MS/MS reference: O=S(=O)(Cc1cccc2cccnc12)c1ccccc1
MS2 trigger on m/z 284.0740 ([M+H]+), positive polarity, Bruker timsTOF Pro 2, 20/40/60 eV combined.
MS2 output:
idx  MZ  Int.  ion
1  284.0746  15  C16H14NO2S+
2  142.0657  100  C10H8N+
3  141.0577  10  C10H7N+
4  116.0515  5
5  115.0548  11
